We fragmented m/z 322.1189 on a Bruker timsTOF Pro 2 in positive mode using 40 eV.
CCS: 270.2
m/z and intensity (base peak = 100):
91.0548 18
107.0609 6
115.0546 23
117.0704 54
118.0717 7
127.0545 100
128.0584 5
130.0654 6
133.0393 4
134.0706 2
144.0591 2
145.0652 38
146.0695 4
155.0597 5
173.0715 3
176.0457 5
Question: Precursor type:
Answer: [M+H]+
Question: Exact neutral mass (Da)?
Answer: 321.1113
Question: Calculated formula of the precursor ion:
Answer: C18H16N3O3+
Question: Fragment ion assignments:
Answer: 145.0652 C10H9O+, 127.0545 C10H7+, 117.0704 C9H9+, 115.0546 C9H7+, 91.0548 C7H7+
Question: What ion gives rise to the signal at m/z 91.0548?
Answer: C7H7+
Question: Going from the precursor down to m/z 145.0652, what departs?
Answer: C8H7N3O2
Question: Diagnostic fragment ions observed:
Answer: 91.0548 = benzyl/tropylium
Question: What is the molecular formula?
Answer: C18H15N3O3
Question: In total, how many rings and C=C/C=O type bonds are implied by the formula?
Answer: 13
Question: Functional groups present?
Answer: amide, benzene ring
Question: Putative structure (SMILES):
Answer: O=C(Nc1ccc(-c2noc(=O)[nH]2)cc1)C1CC1c1ccccc1
